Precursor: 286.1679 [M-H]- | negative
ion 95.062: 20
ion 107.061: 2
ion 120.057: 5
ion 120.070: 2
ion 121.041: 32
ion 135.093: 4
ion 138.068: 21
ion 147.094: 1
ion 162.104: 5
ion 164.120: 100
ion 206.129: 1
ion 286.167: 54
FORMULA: C15H21N5O
RDBE: 8
SMILES: Cc1cc(C2CCCN(C(=O)CCc3c[nH]cn3)C2)[nH]n1
INSTRUMENT: Bruker timsTOF Pro 2
COLLISION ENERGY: stepped 20/40/60 eV
CCS: 167.3
